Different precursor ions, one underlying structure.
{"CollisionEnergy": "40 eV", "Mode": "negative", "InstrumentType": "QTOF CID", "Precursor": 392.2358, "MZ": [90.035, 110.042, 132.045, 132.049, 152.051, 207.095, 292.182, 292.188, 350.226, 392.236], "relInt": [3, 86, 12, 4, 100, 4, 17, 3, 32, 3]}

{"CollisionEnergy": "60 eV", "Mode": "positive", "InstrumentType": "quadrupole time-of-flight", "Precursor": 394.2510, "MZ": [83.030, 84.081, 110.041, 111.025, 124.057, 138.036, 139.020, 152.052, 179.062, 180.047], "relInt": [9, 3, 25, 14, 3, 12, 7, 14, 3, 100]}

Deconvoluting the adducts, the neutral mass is 393.2431 from 392.2358 as [M-H]-, 393.2437 from 394.2510 as [M+H]+.
Formula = C21H32FN3O3
Fragments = from the [M+H]+ precursor, 180.047 C9H7FNO2+, 152.052 C8H7FNO+, 138.036 C7H5FNO+, 124.057 C7H7FN+, 110.041 C6H5FN+
Smiles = CCC1CN(C(=O)c2cc(NC(C)=O)ccc2F)C(CC)CN1CC(C)(C)O
